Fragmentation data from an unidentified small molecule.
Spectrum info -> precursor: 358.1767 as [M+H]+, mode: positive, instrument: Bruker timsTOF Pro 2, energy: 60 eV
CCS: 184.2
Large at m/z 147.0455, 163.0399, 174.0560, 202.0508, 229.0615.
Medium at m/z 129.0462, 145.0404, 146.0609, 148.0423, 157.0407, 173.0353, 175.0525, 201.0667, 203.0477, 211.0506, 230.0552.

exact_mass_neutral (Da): 357.1689. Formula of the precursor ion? C19H24N3O4+. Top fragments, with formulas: 229.0615 C12H9N2O3+, 202.0508 C11H8NO3+, 174.0560 C10H8NO2+, 173.0353 C9H5N2O2+, 157.0407 C9H5N2O+. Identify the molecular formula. C19H23N3O4. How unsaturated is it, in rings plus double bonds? 10. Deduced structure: CCN(CCNC(=O)c1ncoc1-c1ccc2c(c1)OCCO2)C1CC1.
